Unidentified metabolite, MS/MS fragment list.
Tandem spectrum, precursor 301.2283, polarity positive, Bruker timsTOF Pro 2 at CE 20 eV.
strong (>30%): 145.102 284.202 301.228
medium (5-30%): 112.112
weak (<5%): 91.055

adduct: [M+H]+
neutral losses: H3N (ammonia) to 284.202
formula: C19H28N2O
smiles: CC1(C)CN(C(=O)C2(c3ccccc3)CCCC2)CCC1N
